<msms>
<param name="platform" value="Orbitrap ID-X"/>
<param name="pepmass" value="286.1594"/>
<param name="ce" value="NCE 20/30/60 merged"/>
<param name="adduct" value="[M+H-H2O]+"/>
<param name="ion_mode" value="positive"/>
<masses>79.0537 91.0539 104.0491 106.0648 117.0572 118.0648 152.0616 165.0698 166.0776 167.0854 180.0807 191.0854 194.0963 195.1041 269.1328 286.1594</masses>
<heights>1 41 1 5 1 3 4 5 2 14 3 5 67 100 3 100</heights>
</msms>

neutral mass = 303.1623
formula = C21H21NO
fragments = 195.1041 C14H13N+; 194.0963 C14H12N+; 167.0854 C13H11+; 165.0698 C13H9+; 91.0539 C7H7+
rdbe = 12
groups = alcohol; primary amine; benzene ring
smiles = NC(Cc1ccccc1)C(O)(c1ccccc1)c1ccccc1
